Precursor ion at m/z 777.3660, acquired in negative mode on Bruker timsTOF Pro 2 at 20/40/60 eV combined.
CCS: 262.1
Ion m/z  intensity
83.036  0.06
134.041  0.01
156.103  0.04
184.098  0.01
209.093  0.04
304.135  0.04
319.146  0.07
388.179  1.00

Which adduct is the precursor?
[2M-H]-
Formula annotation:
C19H24FN5O3
What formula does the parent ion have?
C38H47F2N10O6-
Major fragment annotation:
388.179 C19H23FN5O3-, 304.135 C17H19FNO3-, 83.036 C2H3N4-
What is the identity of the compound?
3-{1-[3-(4-fluorophenyl)-2-(5-methyl-1H-1,2,3,4-tetrazol-1-yl)propanoyl]piperidin-3-yl}propanoic acid
Propose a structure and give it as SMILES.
Cc1nnnn1C(Cc1ccc(F)cc1)C(=O)N1CCCC(CCC(=O)O)C1
